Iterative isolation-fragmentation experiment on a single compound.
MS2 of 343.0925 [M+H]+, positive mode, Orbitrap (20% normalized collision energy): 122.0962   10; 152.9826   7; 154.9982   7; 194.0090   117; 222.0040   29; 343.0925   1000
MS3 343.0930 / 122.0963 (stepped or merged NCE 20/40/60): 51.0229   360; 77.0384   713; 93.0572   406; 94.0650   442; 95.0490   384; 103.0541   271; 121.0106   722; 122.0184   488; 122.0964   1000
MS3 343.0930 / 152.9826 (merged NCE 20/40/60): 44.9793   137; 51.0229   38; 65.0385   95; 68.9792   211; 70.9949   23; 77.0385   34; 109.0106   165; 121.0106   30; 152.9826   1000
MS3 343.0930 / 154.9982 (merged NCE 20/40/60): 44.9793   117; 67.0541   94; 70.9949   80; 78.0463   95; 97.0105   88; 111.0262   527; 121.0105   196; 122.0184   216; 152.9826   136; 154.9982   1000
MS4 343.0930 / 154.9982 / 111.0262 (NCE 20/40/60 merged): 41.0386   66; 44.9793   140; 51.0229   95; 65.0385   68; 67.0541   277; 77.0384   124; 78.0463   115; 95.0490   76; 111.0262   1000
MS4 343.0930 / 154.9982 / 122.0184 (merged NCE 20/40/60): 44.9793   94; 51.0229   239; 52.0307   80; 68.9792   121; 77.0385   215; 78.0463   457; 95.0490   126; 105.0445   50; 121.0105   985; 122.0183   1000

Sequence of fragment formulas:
C18H19N2OS2+, minus C10H7NOS2 gives C8H12N+
- Which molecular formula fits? C18H18N2OS2
- In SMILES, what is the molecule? CCc1ccccc1NC(=O)Cc1sc(C)nc1-c1cccs1
